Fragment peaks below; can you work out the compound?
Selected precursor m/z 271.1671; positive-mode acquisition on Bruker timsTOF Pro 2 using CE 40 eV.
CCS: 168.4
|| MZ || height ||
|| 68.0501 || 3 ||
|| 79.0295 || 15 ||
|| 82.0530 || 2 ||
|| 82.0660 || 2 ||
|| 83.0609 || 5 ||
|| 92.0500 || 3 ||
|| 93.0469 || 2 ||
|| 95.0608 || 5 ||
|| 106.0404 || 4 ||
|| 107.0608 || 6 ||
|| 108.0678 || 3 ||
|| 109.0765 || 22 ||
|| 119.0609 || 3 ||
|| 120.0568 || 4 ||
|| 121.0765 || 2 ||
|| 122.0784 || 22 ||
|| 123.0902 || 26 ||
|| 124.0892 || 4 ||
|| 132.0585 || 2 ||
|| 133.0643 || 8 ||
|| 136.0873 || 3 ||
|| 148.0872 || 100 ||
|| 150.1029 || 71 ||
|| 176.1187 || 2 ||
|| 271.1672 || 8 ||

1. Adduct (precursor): [M+H]+
2. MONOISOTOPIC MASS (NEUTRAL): 270.1593
3. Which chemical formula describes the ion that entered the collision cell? C14H19N6+
4. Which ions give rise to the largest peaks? 150.1029 C8H12N3+, 148.0872 C8H10N3+, 109.0765 C6H9N2+
5. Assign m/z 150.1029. C8H12N3+
6. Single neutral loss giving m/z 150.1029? C6H7N3
7. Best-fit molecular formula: C14H18N6
8. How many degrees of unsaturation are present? 9
9. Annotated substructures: aniline nitrogen, piperazine, pyrimidine
10. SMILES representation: Cc1cc(N2CCN(c3cnccn3)CC2)nc(C)n1
